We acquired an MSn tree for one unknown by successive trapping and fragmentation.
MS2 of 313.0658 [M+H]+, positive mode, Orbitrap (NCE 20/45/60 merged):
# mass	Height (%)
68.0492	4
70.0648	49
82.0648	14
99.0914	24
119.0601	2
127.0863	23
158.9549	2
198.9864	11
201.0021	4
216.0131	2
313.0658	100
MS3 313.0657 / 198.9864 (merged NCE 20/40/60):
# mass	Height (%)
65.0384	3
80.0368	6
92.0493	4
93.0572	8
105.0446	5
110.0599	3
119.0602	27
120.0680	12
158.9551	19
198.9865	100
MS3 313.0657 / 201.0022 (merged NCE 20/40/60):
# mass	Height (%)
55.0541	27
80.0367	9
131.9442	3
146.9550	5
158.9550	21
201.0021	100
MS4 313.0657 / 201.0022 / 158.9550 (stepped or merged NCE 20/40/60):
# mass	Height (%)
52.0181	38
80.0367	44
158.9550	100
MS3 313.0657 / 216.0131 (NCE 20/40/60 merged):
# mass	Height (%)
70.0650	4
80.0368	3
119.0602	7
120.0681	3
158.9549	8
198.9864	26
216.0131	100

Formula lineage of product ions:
C12H18BrN4O+, minus C5H10N2O gives C7H8BrN2+
C12H18BrN4O+, minus C5H8N2O gives C7H10BrN2+, minus C3H6 gives C4H4BrN2+
C12H18BrN4O+, minus C5H7NO gives C7H11BrN3+
Neutral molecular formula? C12H17BrN4O. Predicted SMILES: O=C1NCCCC1N1CC(Cn2cc(Br)cn2)C1.
